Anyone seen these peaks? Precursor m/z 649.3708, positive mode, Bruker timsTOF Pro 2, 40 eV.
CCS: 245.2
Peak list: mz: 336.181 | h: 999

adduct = [2M+Na]+
formula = C17H23N5O
